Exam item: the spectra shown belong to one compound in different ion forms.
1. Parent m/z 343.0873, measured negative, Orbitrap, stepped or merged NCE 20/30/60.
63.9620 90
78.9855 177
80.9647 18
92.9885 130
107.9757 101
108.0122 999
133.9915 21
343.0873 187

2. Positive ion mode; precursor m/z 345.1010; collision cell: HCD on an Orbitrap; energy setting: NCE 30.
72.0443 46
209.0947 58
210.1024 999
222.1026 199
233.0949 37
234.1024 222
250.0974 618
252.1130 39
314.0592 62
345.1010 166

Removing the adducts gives 344.0946 from 343.0873 as [M-H]-, 344.0937 from 345.1010 as [M+H]+.
Based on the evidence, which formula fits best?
C16H16N4O3S
What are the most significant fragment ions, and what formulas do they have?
from the [M-H]- precursor, 108.0122 C2H6NO2S-, 92.9885 CH3NO2S-, 78.9855 CH3O2S-, 63.9620 O2S-
Identify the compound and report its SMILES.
CNS(=O)(=O)CC(=O)Nc1ccc(-n2ncc3ccccc32)cc1
